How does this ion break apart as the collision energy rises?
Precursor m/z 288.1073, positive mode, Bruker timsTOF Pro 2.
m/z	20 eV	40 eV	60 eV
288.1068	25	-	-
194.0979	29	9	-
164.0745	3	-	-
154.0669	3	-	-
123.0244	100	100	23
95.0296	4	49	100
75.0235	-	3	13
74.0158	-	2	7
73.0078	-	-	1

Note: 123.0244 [C7H4FO+] is the top peak at low CE, replaced by 95.0296 [C6H4F+] once the energy is high.
{"adduct": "[M+H]+", "formula": "C13H18FNO3S", "name": "N-[1-(ethanesulfonyl)propan-2-yl]-3-fluoro-N-methylbenzamide", "smiles": "CCS(=O)(=O)CC(C)N(C)C(=O)c1cccc(F)c1"}
